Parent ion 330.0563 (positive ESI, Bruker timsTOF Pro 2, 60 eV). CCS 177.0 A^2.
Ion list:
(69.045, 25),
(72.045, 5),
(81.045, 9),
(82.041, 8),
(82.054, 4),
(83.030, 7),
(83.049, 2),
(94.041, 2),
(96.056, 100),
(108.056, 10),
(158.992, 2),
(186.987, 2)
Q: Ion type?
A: [M+H]+
Q: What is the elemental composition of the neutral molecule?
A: C12H12FN3O5S
Q: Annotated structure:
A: O=C(O)c1ccc(S(=O)(=O)Nc2cnn(CCO)c2)c(F)c1
